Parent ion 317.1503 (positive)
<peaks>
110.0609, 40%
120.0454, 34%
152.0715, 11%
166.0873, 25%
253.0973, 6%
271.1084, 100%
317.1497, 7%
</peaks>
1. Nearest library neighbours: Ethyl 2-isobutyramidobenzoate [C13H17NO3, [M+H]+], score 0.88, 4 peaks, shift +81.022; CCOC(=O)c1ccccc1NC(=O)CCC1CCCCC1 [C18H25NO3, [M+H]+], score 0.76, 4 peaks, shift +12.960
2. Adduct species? [M+H]+
3. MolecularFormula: C17H20N2O4
4. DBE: 9
5. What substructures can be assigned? ester; amide; benzene ring
6. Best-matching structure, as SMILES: CCOC(=O)c1ccccc1NC(=O)CCc1c(C)noc1C
7. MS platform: Bruker timsTOF Pro 2
8. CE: 20 eV
9. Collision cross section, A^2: 179.3
